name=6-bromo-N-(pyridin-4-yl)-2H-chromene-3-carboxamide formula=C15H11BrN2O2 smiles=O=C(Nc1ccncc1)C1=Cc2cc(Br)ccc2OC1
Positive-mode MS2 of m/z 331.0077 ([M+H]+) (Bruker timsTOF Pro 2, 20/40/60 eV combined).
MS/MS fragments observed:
Minor [0-5%]: m/z 158.037 [C10H6O2+]
Moderate [5-30%]: m/z 102.047 [C8H6+],130.042 [C9H6O+]
Major [30-100%]: m/z 96.045,114.047 [C9H6+],121.040 [C6H5N2O+],192.965 [C9H6Br+],208.960 [C9H6BrO+],236.955 [C10H6BrO2+],331.008 [C15H12BrN2O2+]
CCS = 176.4
